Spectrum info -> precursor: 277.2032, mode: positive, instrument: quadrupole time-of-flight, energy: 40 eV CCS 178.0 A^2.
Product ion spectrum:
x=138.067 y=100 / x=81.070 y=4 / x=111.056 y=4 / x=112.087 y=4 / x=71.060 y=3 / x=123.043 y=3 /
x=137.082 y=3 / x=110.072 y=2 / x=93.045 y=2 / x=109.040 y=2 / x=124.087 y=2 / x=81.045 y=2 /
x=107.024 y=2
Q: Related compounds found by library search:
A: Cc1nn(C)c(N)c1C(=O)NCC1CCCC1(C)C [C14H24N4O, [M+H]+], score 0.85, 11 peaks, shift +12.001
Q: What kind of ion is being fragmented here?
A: [M+H]+
Q: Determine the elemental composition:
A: C15H24N4O
Q: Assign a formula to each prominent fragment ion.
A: 138.067 C6H8N3O+; 112.087 C5H10N3+; 81.070 C6H9+
Q: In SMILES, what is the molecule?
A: Cc1nn(C)c(N)c1C(=O)NC1CC1C1CCCCC1
Q: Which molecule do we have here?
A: 5-amino-N-[(1R,2S)-2-cyclohexylcyclopropyl]-1,3-dimethyl-1H-pyrazole-4-carboxamide
